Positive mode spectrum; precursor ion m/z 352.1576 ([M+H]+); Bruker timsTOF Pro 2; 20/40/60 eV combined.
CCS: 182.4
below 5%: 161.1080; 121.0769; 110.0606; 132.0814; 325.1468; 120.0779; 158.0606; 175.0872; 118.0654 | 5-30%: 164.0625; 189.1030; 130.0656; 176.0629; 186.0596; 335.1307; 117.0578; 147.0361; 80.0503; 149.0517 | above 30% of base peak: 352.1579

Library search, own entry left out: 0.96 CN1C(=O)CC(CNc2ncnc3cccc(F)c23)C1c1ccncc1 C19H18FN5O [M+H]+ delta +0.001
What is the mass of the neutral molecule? 351.1495
Elemental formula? C19H18FN5O
Formula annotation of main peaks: 189.1030 C11H13N2O+, 164.0625 C8H7FN3+, 130.0656 C9H8N+
Functional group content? lactam, benzene ring, pyridine, pyrimidine, aryl fluoride
Report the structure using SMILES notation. CN1C(=O)CC(CNc2ncnc3ccc(F)cc23)C1c1ccncc1
